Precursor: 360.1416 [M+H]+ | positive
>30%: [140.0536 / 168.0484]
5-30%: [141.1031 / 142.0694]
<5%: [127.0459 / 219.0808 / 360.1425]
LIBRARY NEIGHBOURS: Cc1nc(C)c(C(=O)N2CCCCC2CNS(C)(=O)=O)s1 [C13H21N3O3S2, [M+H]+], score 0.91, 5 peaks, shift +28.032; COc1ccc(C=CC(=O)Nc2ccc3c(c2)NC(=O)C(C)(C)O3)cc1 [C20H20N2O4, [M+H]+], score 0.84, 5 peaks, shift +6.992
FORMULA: C15H25N3O3S2
PRECURSOR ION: C15H26N3O3S2+
SMILES: O=C(c1sc(C(C)C)nc1C)N1CCCCC1CNS(C)(=O)=O
INSTRUMENT: Bruker timsTOF Pro 2
COLLISION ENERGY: 40 eV
CCS: 179.2
